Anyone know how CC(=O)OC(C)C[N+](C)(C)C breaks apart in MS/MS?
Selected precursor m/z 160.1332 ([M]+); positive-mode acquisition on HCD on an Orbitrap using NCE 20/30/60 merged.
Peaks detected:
[43.0176,61] C2H3O+; [60.0804,3] C3H10N+; [80.0242,5]; [101.0593,100] C5H9O2+; [160.1330,17] C8H18NO2+
